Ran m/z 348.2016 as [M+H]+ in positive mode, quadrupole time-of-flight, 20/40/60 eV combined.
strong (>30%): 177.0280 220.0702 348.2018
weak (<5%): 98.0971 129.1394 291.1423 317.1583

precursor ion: C15H25F3N5O+
fragments: 291.1423 C12H18F3N4O+; 220.0702 C8H9F3N3O+; 177.0280 C6H4F3N2O+; 129.1394 C7H17N2+; 98.0971 C6H12N+
formula: C15H24F3N5O
groups: amide, tertiary amine, piperazine, pyrazole, trifluoromethyl
smiles: CN1CCN(CCNC(=O)c2cc(C(F)(F)F)nn2C)CC1(C)C
